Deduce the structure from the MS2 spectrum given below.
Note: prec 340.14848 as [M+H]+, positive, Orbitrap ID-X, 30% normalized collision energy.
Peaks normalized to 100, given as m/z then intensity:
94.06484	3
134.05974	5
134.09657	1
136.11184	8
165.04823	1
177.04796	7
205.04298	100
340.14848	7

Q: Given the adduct [M+H]+, what is the neutral mass? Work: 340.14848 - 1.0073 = 339.1412 Da.
formula_candidates=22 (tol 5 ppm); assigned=C19H21N3OS; error=+2.0 ppm; rdbe=11
Sub-formulas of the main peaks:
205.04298 C10H9N2OS+, loss of C9H13N
177.04796 C9H9N2S+, loss of C10H13NO
136.11184 C9H14N+, loss of C10H8N2OS
134.05974 C8H8NO+, loss of C11H14N2S
94.06484 C6H8N+, loss of C13H14N2OS
Parts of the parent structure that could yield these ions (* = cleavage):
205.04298 *C(=O)CSc1nc2c(C)cccc2[nH]1
177.04796 *CSc1nc2c(C)cccc2[nH]1
136.11184 *N(c1ccccc1)C(C)C
134.05974 *CC(=O)N(*)c1ccccc1
All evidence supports C19H21N3OS with the connectivity Cc1cccc2[nH]c(SCC(=O)N(c3ccccc3)C(C)C)nc12.
